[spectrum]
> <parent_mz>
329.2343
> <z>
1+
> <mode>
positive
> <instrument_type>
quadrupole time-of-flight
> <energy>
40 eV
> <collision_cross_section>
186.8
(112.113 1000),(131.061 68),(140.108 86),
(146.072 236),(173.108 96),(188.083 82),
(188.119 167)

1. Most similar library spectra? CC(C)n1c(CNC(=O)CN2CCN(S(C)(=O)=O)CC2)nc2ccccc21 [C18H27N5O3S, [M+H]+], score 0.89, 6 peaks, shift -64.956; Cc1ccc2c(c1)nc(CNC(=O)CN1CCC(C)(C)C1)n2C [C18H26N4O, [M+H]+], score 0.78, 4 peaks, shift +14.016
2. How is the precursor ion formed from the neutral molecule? [M+H]+
3. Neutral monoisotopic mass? 328.2263
4. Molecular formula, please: C19H28N4O
5. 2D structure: CC1CCN(CC(=O)NCc2nc3ccccc3n2C(C)C)CC1
